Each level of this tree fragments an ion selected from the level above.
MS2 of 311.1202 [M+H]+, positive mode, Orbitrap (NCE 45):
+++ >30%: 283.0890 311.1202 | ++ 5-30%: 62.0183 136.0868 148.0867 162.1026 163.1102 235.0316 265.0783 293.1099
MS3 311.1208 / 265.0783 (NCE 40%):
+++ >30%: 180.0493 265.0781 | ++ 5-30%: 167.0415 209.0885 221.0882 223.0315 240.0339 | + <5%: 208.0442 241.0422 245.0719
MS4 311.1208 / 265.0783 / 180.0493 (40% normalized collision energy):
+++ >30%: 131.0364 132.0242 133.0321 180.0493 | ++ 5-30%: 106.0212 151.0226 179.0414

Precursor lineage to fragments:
C15H17F2N2O3+, minus C2H6O gives C13H11F2N2O2+
FORMULA: C15H16F2N2O3
SMILES: CCCNc1c(F)cc2c(=O)c(C(=O)O)cn(CC)c2c1F
